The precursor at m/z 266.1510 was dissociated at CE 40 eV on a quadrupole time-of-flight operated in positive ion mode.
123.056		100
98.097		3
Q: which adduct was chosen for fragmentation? [M+H]+. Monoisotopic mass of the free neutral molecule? 265.1426. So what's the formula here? C13H19N3O3. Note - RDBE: 6. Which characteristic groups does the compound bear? carboxylic acid, amide, piperidine, pyrazole. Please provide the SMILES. Cc1cc(C(=O)N2CCCC(C)C2C(=O)O)nn1C.
